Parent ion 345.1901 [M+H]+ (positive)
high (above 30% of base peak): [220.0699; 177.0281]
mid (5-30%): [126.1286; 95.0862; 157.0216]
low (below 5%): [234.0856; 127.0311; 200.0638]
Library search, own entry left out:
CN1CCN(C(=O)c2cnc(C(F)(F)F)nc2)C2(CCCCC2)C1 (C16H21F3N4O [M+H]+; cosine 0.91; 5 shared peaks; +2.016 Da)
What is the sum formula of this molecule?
C16H23F3N4O
Write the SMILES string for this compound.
CN1CCN(C(=O)c2ccnn2CC(F)(F)F)C2(CCCCC2)C1
Instrument:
Bruker timsTOF Pro 2
Collision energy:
40 eV
CCS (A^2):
172.7
